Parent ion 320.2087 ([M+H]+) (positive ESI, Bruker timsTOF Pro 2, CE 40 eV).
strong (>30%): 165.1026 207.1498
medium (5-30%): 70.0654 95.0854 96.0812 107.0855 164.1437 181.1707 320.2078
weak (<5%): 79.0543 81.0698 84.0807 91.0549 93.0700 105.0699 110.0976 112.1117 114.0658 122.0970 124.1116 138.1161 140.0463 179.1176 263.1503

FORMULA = C16H25N5O2
SMILES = Cc1noc(CNC(=O)NC2C3CCCC2CN(C2CC2)C3)n1
